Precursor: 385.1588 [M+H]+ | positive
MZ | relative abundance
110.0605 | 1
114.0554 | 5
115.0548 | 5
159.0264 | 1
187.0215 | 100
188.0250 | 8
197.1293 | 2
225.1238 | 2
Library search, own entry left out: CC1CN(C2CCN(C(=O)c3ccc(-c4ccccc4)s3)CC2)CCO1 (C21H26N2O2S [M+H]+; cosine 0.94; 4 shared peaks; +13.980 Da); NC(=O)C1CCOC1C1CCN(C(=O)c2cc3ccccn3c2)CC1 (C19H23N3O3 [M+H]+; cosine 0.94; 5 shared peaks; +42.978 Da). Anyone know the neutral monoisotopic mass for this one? 384.1508. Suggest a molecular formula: C21H24N2O3S. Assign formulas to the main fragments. 187.0215 C11H7OS+; 114.0554 C5H8NO2+. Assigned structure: O=C(c1ccc(-c2ccccc2)s1)N1CCCC(C(=O)N2CCOCC2)C1. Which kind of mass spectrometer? Bruker timsTOF Pro 2. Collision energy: 40 eV. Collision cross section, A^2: 196.4.
